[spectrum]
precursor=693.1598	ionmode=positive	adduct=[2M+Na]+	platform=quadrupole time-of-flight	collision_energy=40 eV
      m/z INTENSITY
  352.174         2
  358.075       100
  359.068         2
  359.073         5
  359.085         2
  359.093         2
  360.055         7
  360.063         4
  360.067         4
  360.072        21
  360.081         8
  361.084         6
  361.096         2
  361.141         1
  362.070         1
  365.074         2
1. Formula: C16H18ClN3OS
2. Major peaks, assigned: 358.075 C16H18ClN3NaOS+
